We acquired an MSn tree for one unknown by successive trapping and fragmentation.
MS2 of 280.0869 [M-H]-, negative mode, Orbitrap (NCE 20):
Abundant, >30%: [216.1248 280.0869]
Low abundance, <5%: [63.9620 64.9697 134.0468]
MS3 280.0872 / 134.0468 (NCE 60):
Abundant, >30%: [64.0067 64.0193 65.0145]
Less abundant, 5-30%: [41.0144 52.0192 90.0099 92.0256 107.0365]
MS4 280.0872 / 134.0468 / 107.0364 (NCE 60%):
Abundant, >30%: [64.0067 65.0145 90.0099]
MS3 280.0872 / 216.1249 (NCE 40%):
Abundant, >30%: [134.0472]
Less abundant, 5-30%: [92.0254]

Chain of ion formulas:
C11H14N5O2S-, minus C6H10O2S gives C5H4N5-, minus CHN gives C4H3N4-
C11H14N5O2S-, minus O2S gives C11H14N5-
Suggest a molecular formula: C11H15N5O2S
Please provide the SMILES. O=S1(=O)CCC(CNc2ncnc3[nH]ncc23)CC1
